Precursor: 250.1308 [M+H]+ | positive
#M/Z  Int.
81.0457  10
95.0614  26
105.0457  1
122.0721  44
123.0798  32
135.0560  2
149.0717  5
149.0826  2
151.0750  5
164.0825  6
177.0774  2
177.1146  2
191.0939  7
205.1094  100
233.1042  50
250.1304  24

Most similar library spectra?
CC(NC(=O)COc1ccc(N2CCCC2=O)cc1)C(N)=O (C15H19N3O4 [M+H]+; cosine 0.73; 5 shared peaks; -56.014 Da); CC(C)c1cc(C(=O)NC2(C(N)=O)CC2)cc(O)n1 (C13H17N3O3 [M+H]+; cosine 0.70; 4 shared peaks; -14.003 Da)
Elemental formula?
C11H15N5O2
Major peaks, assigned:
233.1042 C11H13N4O2+, 205.1094 C10H13N4O+, 191.0939 C9H11N4O+, 122.0721 C6H8N3+, 95.0614 C5H7N2+, 81.0457 C4H5N2+
Substructure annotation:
amide, pyrimidine
Structure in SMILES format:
CNc1nc(C)cc(C(=O)NC2(C(N)=O)CC2)n1
Title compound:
N-(1-carbamoylcyclopropyl)-6-methyl-2-(methylamino)pyrimidine-4-carboxamide
Which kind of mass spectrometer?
Bruker timsTOF Pro 2
CE:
stepped 20/40/60 eV
